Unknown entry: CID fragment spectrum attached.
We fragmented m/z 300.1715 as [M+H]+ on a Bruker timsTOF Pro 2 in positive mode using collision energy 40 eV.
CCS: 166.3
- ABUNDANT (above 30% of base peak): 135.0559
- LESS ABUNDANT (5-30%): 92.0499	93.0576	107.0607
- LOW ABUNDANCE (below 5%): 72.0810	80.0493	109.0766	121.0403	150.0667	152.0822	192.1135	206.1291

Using [M+H]+, the arithmetic 300.1715 - 1.0073 gives 299.1642 Da for M.
Mass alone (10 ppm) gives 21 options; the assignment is C17H21N3O2, error +2.8 ppm, RDBE 9.
Proposed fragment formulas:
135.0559 C7H7N2O+, loss of C10H15NO
109.0766 C6H9N2+, loss of C11H13NO2
107.0607 C6H7N2+, loss of C11H15NO2
93.0576 C6H7N+, loss of C11H15N2O2
92.0499 C6H6N+, loss of C11H16N2O2
Substructures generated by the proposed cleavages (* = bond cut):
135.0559 *C(=O)NCc1cccnc1
109.0766 *NCc1cccnc1
107.0607 *NCc1cccnc1
93.0576 *Cc1cccnc1
Assigned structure c1ccc(CNC(=O)NCC(CC)Oc2ccccc2)cn1; molecular formula C17H21N3O2.
